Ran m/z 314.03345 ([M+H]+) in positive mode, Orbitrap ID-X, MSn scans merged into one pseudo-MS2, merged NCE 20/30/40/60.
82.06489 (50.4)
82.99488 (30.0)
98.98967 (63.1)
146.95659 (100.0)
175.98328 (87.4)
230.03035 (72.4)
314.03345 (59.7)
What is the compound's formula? C13H15NO2S3. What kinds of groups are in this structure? sulfonamide, piperidine, thiophene. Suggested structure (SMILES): O=S(=O)(c1cccs1)N1CCC(c2cccs2)CC1.
